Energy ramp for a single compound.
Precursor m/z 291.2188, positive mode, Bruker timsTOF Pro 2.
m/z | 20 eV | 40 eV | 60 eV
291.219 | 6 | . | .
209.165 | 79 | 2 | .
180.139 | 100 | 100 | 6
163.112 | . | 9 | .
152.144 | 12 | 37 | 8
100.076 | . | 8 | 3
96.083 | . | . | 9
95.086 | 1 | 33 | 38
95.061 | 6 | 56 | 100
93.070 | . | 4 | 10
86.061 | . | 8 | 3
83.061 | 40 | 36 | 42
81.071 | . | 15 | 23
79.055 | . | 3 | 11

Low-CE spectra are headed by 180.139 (C11H18NO+); high-CE spectra are headed by 95.061 (C5H7N2+).
Adduct: [M+H]+
Fragments: 209.165 C12H21N2O+; 180.139 C11H18NO+; 152.144 C10H18N+; 95.086 C7H11+; 95.061 C5H7N2+; 83.061 C4H7N2+; 81.071 C6H9+; 79.055 C6H7+
Formula: C16H26N4O
Smiles: C1CCCC2(C1)CCCN(C(=O)NCc1cnn(C)c1)C2
